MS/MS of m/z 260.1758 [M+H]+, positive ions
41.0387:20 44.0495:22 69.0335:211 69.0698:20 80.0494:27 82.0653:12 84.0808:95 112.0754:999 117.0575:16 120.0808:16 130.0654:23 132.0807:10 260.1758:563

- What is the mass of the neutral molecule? 259.1685
- Formula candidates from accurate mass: C15H21N3O (+0.2 ppm), C12H22FN3O2 (-4.2 ppm)
- Which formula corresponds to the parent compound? C15H21N3O
- Assigned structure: O=C1CCCN1CCN1CCCC1c1cccnc1
- Instrument: Orbitrap ID-X
- CE: NCE 20/30/60 merged
